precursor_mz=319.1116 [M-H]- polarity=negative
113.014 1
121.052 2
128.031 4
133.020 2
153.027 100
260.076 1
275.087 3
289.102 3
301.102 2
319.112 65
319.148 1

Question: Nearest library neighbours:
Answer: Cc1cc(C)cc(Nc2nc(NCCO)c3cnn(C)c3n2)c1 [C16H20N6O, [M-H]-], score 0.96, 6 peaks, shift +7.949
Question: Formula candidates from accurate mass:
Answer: C13H24ClF3OS (+0.1 ppm), C14H14F2N6O (-2.6 ppm), C11H23F2O6P (-3.6 ppm); 30 CHNOPSFCl formulas within 5 ppm
Question: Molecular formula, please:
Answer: C14H14F2N6O
Question: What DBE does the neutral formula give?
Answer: 10
Question: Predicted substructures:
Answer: alcohol; aniline nitrogen; benzene ring; pyrazole; pyrimidine; aryl fluoride
Question: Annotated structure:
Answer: Cn1ncc2c(NCCO)nc(Nc3ccc(F)c(F)c3)nc21
Question: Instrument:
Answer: Orbitrap ID-X
Question: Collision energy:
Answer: merged NCE 20/45/60
